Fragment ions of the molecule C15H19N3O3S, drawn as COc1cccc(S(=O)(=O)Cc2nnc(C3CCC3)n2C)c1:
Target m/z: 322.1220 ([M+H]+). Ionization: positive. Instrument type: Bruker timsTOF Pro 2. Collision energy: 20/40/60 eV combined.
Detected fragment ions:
322.1231	100	C15H20N3O3S+
151.1108	63
122.0719	54	C6H8N3+
150.1032	47	C8H12N3+
136.0876	28	C7H10N3+
163.0873	21
124.0874	17	C6H10N3+
166.0980	10
97.0638	9
109.0764	5
95.0606	4
138.0664	4
135.0924	3	C8H11N2+
110.0842	3
162.1289	2
